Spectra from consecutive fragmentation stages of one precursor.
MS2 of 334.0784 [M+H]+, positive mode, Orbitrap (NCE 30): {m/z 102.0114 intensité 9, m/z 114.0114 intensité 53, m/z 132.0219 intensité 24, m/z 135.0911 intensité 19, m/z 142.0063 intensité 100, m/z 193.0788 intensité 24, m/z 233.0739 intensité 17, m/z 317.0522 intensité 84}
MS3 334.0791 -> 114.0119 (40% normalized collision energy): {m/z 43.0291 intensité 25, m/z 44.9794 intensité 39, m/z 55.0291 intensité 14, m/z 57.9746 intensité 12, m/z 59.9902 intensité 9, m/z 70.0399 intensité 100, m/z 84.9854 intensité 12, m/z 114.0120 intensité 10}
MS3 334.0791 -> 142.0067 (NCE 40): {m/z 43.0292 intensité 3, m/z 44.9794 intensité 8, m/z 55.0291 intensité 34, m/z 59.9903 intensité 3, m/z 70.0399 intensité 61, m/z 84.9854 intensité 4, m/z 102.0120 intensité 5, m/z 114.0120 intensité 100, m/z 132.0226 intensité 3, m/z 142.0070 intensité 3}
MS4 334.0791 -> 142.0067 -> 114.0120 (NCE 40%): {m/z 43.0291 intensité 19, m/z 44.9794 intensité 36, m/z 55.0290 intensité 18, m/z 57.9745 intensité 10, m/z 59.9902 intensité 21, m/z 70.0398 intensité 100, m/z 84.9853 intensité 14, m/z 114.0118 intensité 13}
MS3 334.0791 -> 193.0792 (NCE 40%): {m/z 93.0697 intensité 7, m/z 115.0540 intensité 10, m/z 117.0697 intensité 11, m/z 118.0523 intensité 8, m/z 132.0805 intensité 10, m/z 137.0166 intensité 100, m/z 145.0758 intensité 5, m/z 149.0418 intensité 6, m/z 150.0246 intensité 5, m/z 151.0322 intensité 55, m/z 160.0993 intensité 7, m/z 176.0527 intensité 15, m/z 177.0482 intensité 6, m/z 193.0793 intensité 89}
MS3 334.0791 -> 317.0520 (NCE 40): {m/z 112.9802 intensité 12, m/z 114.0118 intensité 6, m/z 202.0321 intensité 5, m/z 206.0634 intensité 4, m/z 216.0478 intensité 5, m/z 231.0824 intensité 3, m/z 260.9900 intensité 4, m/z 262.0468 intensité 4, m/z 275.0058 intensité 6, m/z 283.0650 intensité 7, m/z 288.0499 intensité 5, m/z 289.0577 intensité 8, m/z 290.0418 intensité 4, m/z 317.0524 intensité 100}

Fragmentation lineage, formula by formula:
C14H16N5OS2+ -(C11H12N2OS)-> C3H4N3S+
C14H16N5OS2+ -(C10H12N2S)-> C4H4N3OS+ -(CO)-> C3H4N3S+
C14H16N5OS2+ -(C4H3N3OS)-> C10H13N2S+
C14H16N5OS2+ -(H3N)-> C14H13N4OS2+
Formula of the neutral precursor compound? C14H15N5OS2. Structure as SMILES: N#Cc1c(NC(=O)CSc2ncn[nH]2)sc2c1CCC(C)C2.
